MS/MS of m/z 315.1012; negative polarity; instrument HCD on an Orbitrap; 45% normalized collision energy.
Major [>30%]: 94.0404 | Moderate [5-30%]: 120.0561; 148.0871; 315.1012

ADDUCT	[M-H]-
FORMULA	C16H17ClN4O
PRECURSOR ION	C16H16ClN4O-
FRAGMENTS	148.0871 C8H10N3-, 120.0561 C6H6N3-, 94.0404 C4H4N3-
RDBE	10
SMILES	O=C(c1ccccc1Cl)N1CCC(Nc2ccncn2)CC1
